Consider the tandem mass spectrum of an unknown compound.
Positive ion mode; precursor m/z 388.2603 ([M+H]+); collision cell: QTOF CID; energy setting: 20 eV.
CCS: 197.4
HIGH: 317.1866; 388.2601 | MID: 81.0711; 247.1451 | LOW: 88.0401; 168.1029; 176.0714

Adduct [M+H]+ -> M = 388.2603 - 1.0073 = 387.2530 Da
Searched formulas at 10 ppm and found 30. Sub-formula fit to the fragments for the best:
C19H34FN3O4 -0.8 ppm, 100%
C20H38NO4P -2.1 ppm, 99%
C22H33N3O3 +2.1 ppm, 100%
C21H38ClNO3 -2.6 ppm, 99%
Rather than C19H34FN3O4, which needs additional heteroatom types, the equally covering C22H33N3O3 is selected (+2.1 ppm, RDBE 8).
Subformula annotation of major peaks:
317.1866 C18H25N2O3+, loss of pyrrolidine (C4H9N)
247.1451 C14H19N2O2+, loss of C8H15NO
168.1029 C9H14NO2+, loss of C13H20N2O
81.0711 C6H9+, loss of C16H25N3O3
Substructures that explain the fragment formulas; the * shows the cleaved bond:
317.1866 *C(CNC(=O)N1CCOCC1C1CCC1)c1ccccc1OC
247.1451 *C(=O)NCC(c1ccccc1OC)N1CCCC1
168.1029 *C(=O)N1CCOCC1C1CCC1
81.0711 *CC(*)C1CCC1
The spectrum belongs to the C22H33N3O3 compound C1CCC1C1COCCN1C(=O)NCC(c1ccccc1OC)N1CCCC1.
